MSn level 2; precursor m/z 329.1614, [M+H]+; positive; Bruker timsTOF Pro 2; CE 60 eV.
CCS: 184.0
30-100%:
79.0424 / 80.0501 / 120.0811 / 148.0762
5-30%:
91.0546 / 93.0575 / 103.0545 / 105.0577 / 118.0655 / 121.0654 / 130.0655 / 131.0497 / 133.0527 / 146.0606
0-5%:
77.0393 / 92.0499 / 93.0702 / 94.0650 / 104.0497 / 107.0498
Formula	C17H20N4O3
Smiles	Cc1noc(C2CC2)c1NC(=O)NC1CCOC1c1ccncc1
